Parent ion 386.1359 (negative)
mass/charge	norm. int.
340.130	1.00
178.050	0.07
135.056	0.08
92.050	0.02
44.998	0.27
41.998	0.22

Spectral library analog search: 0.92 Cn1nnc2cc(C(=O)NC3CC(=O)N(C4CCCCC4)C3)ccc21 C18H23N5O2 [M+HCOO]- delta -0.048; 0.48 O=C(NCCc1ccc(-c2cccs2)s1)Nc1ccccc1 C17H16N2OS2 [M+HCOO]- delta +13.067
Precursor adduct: [M+HCOO]-
Molecular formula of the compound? C18H19N3O4
Which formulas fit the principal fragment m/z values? 340.130 C18H18N3O4-; 135.056 C7H7N2O-; 41.998 CNO-
Give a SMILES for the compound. c1(C)ccc(C(=O)NCCNC(=O)c2ccc3c(c2)OCCO3)cn1
MS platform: Orbitrap ID-X
Energy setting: merged NCE 15/20/60
